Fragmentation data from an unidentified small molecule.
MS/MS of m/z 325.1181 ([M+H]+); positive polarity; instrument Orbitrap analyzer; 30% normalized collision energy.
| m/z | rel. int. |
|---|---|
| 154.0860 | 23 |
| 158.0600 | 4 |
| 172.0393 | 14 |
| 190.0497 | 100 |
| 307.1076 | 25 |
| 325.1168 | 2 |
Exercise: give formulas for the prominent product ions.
307.1076 C18H15N2O3+; 172.0393 C10H6NO2+; 154.0860 C8H12NO2+
Interpret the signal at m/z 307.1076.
C18H15N2O3+
Elemental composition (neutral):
C18H16N2O4
Predicted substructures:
amide; methoxy; benzene ring; pyridine
Predicted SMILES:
O=c1c(C(=O)Nc2ccc(OC)cc2OC)c[nH]c2ccccc12
